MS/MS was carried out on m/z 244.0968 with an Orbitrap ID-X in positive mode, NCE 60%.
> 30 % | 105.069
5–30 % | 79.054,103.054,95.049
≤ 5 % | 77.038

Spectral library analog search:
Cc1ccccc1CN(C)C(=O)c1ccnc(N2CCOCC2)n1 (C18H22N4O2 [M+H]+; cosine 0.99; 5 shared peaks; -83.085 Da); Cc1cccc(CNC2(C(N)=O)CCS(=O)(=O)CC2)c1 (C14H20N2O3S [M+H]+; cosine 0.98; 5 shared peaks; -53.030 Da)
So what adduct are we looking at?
[M+H]+
Which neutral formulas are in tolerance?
C14H13NO3 (-0.1 ppm), C6H17N3O5S (+2.6 ppm), C9H14ClN5O (+3.4 ppm), C9H16F3NOS (-3.9 ppm); 11 CHNOPSFCl formulas within 5 ppm
Chemical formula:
C14H13NO3
Formula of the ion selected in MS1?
C14H14NO3+
Major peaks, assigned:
105.069 C8H9+; 103.054 C8H7+; 79.054 C6H7+
Contained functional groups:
carboxylic acid, benzene ring, pyridine
Putative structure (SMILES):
Cc1cccc(Cn2cccc(C(=O)O)c2=O)c1
